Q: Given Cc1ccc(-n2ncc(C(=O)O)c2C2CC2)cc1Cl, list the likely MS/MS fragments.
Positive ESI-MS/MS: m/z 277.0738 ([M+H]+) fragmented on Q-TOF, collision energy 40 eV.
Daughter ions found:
less abundant, 5-30%: 182.084, 193.049. abundant, 30-100%: 125.016, 130.065, 144.081, 152.026, 156.081, 169.081, 170.093, 171.102, 181.080, 183.092, 191.047, 192.058, 195.092, 196.099, 197.107, 217.053.
CCS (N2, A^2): 163.0
